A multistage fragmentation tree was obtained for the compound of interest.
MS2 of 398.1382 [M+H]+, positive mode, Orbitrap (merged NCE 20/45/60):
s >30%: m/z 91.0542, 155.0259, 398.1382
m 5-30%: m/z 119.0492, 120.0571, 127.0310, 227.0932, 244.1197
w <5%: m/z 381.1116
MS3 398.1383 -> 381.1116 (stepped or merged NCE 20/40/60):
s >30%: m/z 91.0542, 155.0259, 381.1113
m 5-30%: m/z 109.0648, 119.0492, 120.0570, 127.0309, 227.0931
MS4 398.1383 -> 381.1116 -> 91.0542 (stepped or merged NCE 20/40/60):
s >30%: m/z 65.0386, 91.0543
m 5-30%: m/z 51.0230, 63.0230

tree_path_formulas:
C20H21ClN5O2+ -(H3N)-> C20H18ClN4O2+ -(C13H11ClN4O2)-> C7H7+
{"formula": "C20H20ClN5O2", "smiles": "NC(=O)c1cnc(NCCc2ccc(O)c(Cl)c2)nc1NCc1ccccc1"}
